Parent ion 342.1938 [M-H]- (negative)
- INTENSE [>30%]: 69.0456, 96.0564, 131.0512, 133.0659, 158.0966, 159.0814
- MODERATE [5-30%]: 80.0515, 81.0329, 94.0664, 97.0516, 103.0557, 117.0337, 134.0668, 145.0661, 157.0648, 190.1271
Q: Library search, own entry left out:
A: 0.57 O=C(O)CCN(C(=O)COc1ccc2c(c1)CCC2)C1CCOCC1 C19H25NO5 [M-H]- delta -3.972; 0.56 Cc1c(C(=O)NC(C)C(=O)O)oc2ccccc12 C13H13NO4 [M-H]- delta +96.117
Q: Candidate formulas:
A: C18H25N5O2 (+0.7 ppm), C18H33NOS2 (+2.1 ppm), C17H29NO6 (+4.6 ppm), C15H31F2NO3S (+5.3 ppm), C16H24F3N5 (+7.9 ppm); 28 CHNOPSFCl formulas within 10 ppm
Q: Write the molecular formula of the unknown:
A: C18H25N5O2
Q: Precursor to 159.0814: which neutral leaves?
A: C7H13N5O
Q: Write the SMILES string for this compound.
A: CCn1ncnc1CNC(=O)N1CCC(c2ccccc2)C(CO)C1
Q: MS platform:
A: Bruker timsTOF Pro 2
Q: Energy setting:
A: 60 eV
Q: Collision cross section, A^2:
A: 184.9
